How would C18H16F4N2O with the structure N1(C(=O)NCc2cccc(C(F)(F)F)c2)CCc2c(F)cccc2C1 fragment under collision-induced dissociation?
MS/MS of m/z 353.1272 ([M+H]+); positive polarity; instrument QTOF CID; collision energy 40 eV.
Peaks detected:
mz=115.0544 int=14 ann=C9H7+
mz=123.0609 int=50 ann=C8H8F+
mz=132.0809 int=15 ann=C9H10N+
mz=135.0609 int=80 ann=C9H8F+
mz=152.0874 int=100 ann=C9H11FN+
mz=159.0423 int=76
mz=160.0549 int=59 ann=C10H7FN+
mz=178.0671 int=38 ann=C10H9FNO+
